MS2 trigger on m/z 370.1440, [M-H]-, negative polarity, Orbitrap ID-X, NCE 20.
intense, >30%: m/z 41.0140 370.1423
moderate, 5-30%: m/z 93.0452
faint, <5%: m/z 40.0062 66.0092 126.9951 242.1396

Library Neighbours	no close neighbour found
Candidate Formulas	C19H22ClN5O (0.0 ppm), C18H22N5O2P (+0.4 ppm), C9H22F5N7OS (-3.8 ppm); 41 CHNOPSFCl formulas within 5 ppm
Formula	C19H22ClN5O
Fragments	93.0452 C5H5N2-, 66.0092 C2N3-, 41.0140 CHN2-
Rdbe	11
Smiles	N#CNC(=NCCCCCCOc1ccc(Cl)cc1)Nc1ccncc1
Name	1-[6-(4-chlorophenoxy)hexyl]-2-cyano-3-pyridin-4-ylguanidine
